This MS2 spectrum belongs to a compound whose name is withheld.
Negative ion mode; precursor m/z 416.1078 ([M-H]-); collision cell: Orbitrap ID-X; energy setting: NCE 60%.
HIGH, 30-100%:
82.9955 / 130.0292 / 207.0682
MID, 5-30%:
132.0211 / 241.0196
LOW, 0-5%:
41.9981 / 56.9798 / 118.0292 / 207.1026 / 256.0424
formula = C23H19N3O3S
smiles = COc1ccc(-c2c(NC(=O)c3cccs3)n(-c3ccccc3)nc(C)c2=O)cc1
